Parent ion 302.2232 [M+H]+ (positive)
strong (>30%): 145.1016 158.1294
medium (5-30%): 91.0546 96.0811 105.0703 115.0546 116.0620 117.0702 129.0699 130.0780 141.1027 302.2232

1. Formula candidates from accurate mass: C18H27N3O (+1.7 ppm), C8H25F2N9O (+3.0 ppm), C11H24FN9 (+6.8 ppm), C15H31N3OS (-9.5 ppm); 8 CHNOPSFCl formulas within 10 ppm
2. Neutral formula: C18H27N3O
3. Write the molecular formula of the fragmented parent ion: C18H28N3O+
4. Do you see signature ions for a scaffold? 91.0546 = benzyl/tropylium
5. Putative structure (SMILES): NC(=O)CN1CCC(NC2CCCCc3ccccc32)CC1
6. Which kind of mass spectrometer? Bruker timsTOF Pro 2
7. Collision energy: stepped 20/40/60 eV
8. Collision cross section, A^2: 171.5
